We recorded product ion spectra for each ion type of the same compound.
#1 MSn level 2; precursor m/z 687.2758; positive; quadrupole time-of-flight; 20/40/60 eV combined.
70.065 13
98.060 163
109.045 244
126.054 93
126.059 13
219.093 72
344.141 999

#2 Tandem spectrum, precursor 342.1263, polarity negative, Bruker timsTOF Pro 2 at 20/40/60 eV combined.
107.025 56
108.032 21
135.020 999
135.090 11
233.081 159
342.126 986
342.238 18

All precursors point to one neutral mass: 343.1343 from 687.2758 as [2M+H]+; 343.1336 from 342.1263 as [M-H]-.
Q: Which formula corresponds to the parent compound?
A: C18H18FN3O3
Q: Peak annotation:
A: from the [2M+H]+ precursor, 344.141 C18H19FN3O3+, 219.093 C12H12FN2O+, 126.054 C6H8NO2+, 109.045 C7H6F+, 98.060 C5H8NO+
Q: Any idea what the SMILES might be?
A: O=C(CN1CCCC1=O)Nc1ccc(=O)n(Cc2cccc(F)c2)c1
